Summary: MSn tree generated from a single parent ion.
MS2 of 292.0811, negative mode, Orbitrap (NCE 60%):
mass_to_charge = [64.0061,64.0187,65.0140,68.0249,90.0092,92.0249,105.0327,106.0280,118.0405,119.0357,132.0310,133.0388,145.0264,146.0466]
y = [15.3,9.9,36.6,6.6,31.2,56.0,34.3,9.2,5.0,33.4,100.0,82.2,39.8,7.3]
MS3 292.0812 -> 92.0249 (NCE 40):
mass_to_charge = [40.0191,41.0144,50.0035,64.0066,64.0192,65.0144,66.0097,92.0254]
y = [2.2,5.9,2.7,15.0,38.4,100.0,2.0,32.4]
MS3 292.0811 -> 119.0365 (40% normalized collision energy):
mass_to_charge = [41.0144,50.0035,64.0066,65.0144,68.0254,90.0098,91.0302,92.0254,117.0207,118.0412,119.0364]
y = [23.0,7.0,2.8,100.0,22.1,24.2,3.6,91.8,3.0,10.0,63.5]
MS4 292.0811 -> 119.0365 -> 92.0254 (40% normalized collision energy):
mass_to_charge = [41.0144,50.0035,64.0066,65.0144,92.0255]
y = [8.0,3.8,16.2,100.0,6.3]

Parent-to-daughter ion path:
C13H9F3N5- -(C8H6F3N)-> C5H3N4- -(CHN)-> C4H2N3-
Q: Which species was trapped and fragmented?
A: [M-H]-
Q: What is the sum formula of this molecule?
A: C13H10F3N5
Q: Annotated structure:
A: FC(F)(F)c1cccc(CNc2ncnc3[nH]ncc23)c1
